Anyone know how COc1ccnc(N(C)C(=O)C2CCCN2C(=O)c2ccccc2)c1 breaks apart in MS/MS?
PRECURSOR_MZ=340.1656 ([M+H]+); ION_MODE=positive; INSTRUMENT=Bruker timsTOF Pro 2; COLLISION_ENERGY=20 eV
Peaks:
<peaks>
174.092 (rel. 999) <C11H12NO+>
202.087 (rel. 410) <C12H12NO2+>
105.034 (rel. 185) <C7H5O+>
340.166 (rel. 77) <C19H22N3O3+>
139.087 (rel. 32) <C7H11N2O+>
</peaks>
